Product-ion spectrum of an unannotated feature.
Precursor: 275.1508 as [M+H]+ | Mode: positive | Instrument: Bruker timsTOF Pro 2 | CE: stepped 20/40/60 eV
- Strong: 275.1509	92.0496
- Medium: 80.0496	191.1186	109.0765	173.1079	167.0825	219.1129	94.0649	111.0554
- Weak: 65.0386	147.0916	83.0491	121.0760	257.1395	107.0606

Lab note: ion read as [M+H]+, so M = 275.1508 - 1.0073 = 274.1435 Da.
Within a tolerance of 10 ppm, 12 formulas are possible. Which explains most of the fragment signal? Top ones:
C14H18N4O2 +2.0 ppm, 100%
C11H19FN4O3 -2.2 ppm, 79%
C12H23N2O3P -4.0 ppm, 73%
C13H23ClN2O2 -4.7 ppm, 35%
C9H19ClN8 +5.1 ppm, 77%
Note: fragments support C14H18N4O2 best. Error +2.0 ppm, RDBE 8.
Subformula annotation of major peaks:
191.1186 C11H15N2O+, loss of C3H4N2O
173.1079 C11H13N2+, loss of C3H6N2O2
109.0765 C6H9N2+, loss of C8H10N2O2
92.0496 C6H6N+, loss of C8H13N3O2
80.0496 C5H6N+, loss of C9H13N3O2
Possible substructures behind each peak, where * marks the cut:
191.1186 *C1CCC(CNCc2ccccn2)O1
109.0765 *NCc1ccccn1
92.0496 *Cc1ccccn1
80.0496 *c1ccccn1
Verdict: Cc1noc(C2CCC(CNCc3ccccn3)O2)n1 (formula C14H18N4O2).
